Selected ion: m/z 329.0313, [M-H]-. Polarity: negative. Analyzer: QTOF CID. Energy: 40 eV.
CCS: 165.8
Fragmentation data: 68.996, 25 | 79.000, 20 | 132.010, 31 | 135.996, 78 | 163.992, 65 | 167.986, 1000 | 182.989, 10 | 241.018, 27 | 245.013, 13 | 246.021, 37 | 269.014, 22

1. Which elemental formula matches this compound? C14H10ClF3N2O2
2. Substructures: amide, benzene ring, pyridine, trifluoromethyl, aryl chloride
3. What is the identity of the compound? N-[4-chloro-2-(2,2,2-trifluoroethoxy)phenyl]pyridine-4-carboxamide
4. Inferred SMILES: O=C(Nc1ccc(Cl)cc1OCC(F)(F)F)c1ccncc1
